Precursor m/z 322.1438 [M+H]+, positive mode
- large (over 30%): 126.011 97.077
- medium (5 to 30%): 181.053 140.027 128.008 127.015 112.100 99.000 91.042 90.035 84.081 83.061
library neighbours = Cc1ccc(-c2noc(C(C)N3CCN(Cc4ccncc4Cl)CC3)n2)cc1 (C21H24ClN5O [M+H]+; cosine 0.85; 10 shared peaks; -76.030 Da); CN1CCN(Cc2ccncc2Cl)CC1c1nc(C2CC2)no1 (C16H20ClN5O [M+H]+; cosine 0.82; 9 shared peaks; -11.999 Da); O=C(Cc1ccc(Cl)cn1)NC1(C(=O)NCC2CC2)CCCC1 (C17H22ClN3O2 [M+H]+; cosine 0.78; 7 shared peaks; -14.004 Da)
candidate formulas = C13H19N7OS (-2.0 ppm), C15H20ClN5O (+2.8 ppm), C15H22F3NOS (-2.8 ppm), C8H22F2N5O4P (-3.8 ppm), C13H16FN7O2 (+4.9 ppm); 40 CHNOPSFCl formulas within 10 ppm
formula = C15H20ClN5O
fragments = 126.011 C6H5ClN+; 97.077 C5H9N2+; 84.081 C5H10N+
groups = tertiary amine; pyridine; piperazine; aryl chloride
smiles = Cc1noc(C(C)N2CCN(Cc3ccncc3Cl)CC2)n1
instrument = Bruker timsTOF Pro 2
collision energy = 60 eV
ccs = 177.3
